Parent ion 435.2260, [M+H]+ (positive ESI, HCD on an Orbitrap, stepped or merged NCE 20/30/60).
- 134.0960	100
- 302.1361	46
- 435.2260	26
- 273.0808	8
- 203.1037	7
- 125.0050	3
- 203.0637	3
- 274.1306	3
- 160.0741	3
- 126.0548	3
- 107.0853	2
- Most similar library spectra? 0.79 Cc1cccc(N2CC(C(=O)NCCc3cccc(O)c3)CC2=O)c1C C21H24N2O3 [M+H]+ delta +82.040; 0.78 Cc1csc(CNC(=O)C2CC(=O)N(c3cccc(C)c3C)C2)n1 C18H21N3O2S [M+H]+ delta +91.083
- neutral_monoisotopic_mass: 434.2179
- Which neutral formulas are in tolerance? C20H39N2O2PS2 (-0.8 ppm), C22H26N8O2 (+2.0 ppm), C21H31ClN6O2 (-2.3 ppm), C29H32ClF (+2.5 ppm), C20H36FN2O3PS (+4.4 ppm); 62 CHNOPSFCl formulas within 5 ppm
- Identify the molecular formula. C22H26N8O2
- Formula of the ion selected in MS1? C22H27N8O2+
- For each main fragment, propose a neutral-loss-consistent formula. 302.1361 C13H16N7O2+; 203.1037 C9H11N6+; 134.0960 C9H12N+
- Moieties: amide, lactam, benzene ring, piperazine, pyrimidine
- Assigned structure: Cc1ccc(N2CC(C(=O)N3CCN(c4ncnc5c4nnn5C)CC3)CC2=O)cc1C
